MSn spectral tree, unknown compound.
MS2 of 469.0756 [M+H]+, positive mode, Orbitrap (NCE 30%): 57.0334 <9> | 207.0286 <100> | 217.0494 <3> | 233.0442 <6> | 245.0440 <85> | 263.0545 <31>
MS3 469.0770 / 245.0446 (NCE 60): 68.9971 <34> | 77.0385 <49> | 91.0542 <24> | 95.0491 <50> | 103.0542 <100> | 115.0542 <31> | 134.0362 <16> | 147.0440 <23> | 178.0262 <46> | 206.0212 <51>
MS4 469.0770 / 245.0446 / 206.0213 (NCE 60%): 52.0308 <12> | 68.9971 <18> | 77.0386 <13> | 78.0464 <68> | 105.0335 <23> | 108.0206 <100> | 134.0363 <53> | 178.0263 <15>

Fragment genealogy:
C23H17O11+, minus C10H8O6 gives C13H9O5+, minus C3H3 gives C10H6O5+
1. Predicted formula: C23H16O11
2. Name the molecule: cromolyn
3. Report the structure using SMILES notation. O=C(O)c1cc(=O)c2c(OCC(O)COc3cccc4oc(C(=O)O)cc(=O)c34)cccc2o1
